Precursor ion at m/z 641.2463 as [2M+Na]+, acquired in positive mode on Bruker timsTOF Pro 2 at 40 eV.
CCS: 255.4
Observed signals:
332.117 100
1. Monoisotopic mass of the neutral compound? 309.1277
2. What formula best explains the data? C18H16FN3O
3. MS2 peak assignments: 332.117 C18H16FN3NaO+
4. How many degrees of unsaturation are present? 12
